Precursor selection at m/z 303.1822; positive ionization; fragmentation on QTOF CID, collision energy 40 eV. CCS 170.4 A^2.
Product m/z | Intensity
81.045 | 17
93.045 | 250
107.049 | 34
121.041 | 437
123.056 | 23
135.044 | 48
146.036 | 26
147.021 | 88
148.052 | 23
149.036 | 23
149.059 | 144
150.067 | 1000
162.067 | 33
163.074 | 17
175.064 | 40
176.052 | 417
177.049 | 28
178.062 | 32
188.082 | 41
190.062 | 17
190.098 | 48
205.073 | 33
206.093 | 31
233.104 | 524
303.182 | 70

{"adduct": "[M+H]+", "neutral_mass": "302.1743", "candidate_formulas": "C13H23FN4O3 (-1.6 ppm), C16H22N4O2 (+2.1 ppm), C14H27N2O3P (-3.3 ppm), C13H26ClF3N2 (+4.2 ppm), C11H22F4N4O (+6.5 ppm); 16 CHNOPSFCl formulas within 10 ppm", "formula": "C16H22N4O2", "fragments": "233.104 C11H13N4O2+, 205.073 C9H9N4O2+, 178.062 C8H8N3O2+, 175.064 C8H7N4O+, 150.067 C7H8N3O+, 147.021 C7H3N2O2+, 107.049 C7H7O+", "smiles": "CCC(CC)N(C(=O)c1cnc2ccc(OC)nn12)C1CC1"}
